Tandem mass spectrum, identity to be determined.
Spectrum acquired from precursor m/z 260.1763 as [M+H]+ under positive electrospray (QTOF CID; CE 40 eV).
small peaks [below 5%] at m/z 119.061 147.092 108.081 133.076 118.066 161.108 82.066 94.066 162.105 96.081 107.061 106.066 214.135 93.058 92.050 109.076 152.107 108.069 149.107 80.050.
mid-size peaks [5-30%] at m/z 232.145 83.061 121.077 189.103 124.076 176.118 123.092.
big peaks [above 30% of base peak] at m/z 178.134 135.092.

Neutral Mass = 259.1685
Precursor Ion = C15H22N3O+
Formula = C15H21N3O
Groups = amide, aniline nitrogen, pyridine, piperazine
Smiles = Cc1ccncc1N1CCN(C(=O)C2CCC2)CC1
